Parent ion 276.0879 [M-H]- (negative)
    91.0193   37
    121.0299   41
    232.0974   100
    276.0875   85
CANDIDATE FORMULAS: C14H15NO5 (+0.6 ppm), C11H16FNO6 (-3.6 ppm), C8H16N5O4P (+4.3 ppm), C12H20FNOS2 (-6.7 ppm), C18H15NS (+9.6 ppm); 22 CHNOPSFCl formulas within 10 ppm
FORMULA: C14H15NO5
PRECURSOR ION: C14H14NO5-
FRAGMENTS: 232.0974 C13H14NO3-; 121.0299 C7H5O2-; 91.0193 C6H3O-
GROUPS: carboxylic acid; amide; benzene ring; piperidine
NAME: 1-(1,3-dioxaindane-4-carbonyl)piperidine-3-carboxylic acid
SMILES: O=C(O)C1CCCN(C(=O)c2cccc3c2OCO3)C1
INSTRUMENT: Bruker timsTOF Pro 2
COLLISION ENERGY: 20 eV
CCS: 162.9
